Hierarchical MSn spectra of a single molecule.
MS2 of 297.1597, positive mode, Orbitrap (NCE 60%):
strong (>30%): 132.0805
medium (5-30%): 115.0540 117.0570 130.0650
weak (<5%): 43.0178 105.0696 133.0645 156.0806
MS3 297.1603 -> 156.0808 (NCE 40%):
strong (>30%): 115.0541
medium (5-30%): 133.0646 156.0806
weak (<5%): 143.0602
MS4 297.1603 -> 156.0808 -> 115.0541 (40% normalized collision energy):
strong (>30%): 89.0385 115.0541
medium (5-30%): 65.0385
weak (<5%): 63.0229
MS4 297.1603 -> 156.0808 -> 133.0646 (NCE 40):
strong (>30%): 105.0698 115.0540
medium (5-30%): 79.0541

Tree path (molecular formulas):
C18H21N2O2+ -(C7H11NO2)-> C11H10N+ -(C2H3N)-> C9H7+
In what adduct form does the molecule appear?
[M+H]+
What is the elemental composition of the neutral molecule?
C18H20N2O2
Annotation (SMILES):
CC(=O)N1CCC(NCc2cccc(O)c2)c2ccccc21
